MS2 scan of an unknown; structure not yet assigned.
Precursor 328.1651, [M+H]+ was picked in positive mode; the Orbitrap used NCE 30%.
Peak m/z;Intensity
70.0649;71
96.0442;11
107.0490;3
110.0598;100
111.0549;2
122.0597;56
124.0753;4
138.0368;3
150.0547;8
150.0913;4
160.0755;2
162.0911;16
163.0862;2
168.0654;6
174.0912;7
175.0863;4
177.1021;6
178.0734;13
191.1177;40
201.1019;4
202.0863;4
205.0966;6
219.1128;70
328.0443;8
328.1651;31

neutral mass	327.1583
precursor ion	C18H22N3O3+
formula	C18H21N3O3
smiles	Cc1ccc(OC2CCN(C(=O)c3noc4c3CCCC4)C2)nc1
